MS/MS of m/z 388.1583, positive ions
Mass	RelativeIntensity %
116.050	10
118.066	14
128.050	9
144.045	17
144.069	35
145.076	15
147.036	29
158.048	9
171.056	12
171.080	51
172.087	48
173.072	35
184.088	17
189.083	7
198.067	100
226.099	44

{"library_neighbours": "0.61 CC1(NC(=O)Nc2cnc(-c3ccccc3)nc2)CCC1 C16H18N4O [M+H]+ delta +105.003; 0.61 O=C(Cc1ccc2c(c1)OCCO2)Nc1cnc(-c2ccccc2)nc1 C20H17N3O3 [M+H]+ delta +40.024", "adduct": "[M+H]+", "formula": "C22H18FN5O", "fragments": "226.099 C13H12N3O+; 198.067 C11H8N3O+; 172.087 C10H10N3+; 147.036 C8H4FN2+; 144.045 C9H6NO+", "rdbe": "16", "groups": "amide; aniline nitrogen; nitrile; benzene ring; pyrrolidine; pyrimidine; aryl fluoride", "smiles": "N#Cc1ccc(N2CCC(C(=O)Nc3ccc(-c4cncnc4)cc3)C2)c(F)c1", "instrument": "Bruker timsTOF Pro 2", "collision_energy": "60 eV"}
